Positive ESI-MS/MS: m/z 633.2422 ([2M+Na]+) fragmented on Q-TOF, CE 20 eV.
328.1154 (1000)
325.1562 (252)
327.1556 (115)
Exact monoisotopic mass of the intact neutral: 305.1263. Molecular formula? C16H19NO5. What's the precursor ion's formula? C32H38N2NaO10+.
